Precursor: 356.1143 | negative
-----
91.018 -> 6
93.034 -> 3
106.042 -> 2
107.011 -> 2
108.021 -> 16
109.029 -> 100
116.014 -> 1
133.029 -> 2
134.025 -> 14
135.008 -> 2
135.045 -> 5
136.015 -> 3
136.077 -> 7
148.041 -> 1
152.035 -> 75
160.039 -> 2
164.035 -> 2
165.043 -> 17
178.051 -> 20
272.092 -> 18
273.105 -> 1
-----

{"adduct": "[M-H]-", "candidate_formulas": "C19H19NO6 (+0.9 ppm), C11H17FN9O2P (-3.1 ppm), C18H14F3N5 (+4.0 ppm); 75 CHNOPSFCl formulas within 10 ppm", "formula": "C19H19NO6", "groups": "carboxylic acid, amide, benzene ring", "smiles": "O=C(O)COc1ccc(CCNC(=O)c2cccc3c2OCCO3)cc1", "instrument": "Bruker timsTOF Pro 2", "collision_energy": "60 eV", "ccs": "190.9"}
